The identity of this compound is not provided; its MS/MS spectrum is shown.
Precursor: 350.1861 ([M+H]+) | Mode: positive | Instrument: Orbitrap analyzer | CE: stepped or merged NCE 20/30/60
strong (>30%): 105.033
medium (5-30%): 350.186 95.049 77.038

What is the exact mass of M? 349.1790. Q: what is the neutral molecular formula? C21H23N3O2. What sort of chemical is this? Indoles and derivatives / N-alkylindoles. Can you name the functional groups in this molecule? phenol, benzene ring, indole. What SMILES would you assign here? CCCCCCn1c(O)c(N=NC(=O)c2ccccc2)c2ccccc21.
